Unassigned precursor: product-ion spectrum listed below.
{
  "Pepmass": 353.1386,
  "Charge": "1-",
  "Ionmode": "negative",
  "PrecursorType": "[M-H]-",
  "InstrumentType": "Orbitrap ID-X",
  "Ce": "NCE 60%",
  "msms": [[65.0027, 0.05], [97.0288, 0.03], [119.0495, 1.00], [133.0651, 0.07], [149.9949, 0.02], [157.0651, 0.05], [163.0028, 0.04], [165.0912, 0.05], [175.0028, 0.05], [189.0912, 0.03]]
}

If [M-H]- is correct, the neutral compound is 353.1386 + 1.0073 = 354.1459 Da.
For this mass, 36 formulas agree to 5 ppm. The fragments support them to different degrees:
C15H23N4O4P +0.5 ppm, 100%
C19H24F2O2S -1.8 ppm, 100%
C14H19FN6O4 +2.0 ppm, 100%
C21H22O5 -2.4 ppm, 100%
C19H21F3O3 +4.5 ppm, 92%
Rather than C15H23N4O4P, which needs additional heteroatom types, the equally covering C21H22O5 is selected (-2.4 ppm, RDBE 11).
Fragment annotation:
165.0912 C10H13O2-, loss of C11H8O3
163.0028 C8H3O4-, loss of C13H18O
157.0651 C11H9O-, loss of C10H12O4
133.0651 C9H9O-, loss of C12H12O4
119.0495 C8H7O-, loss of C13H14O4
Substructures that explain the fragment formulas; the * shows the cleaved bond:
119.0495 *CC(*)c1ccc(O)cc1
The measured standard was Isoxanthohumol(Sophora) (C21H22O5), SMILES COc1cc(O)c(CC=C(C)C)c2c1C(=O)CC(c1ccc(O)cc1)O2.
NP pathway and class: Shikimates and Phenylpropanoids > Flavonoids
Producer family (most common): Cannabaceae
